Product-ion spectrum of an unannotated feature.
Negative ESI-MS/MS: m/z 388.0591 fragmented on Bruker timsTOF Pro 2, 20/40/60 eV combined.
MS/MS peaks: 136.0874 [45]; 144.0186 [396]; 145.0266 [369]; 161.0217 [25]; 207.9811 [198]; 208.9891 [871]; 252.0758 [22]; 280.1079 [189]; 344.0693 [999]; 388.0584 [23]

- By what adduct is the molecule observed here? [M-H]-
- Predicted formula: C15H14F3N3O4S
- Please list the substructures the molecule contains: carboxylic acid; aniline nitrogen; sulfonamide; benzene ring; pyrazole; trifluoromethyl
- Structure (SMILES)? O=C(O)c1ccc(S(=O)(=O)Nc2cc3n(n2)CCCC3)cc1C(F)(F)F
